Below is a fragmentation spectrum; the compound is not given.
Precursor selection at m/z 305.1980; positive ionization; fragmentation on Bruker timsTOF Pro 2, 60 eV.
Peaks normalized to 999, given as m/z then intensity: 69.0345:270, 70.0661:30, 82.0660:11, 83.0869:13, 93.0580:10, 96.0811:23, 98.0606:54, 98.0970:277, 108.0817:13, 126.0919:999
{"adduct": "[M+H]+", "formula": "C16H24N4O2", "smiles": "CCC(C(=O)N(C)c1cccnc1N(C)C)N1CCCC1=O", "name": "N-[2-(dimethylamino)pyridin-3-yl]-N-methyl-2-(2-oxopyrrolidin-1-yl)butanamide"}
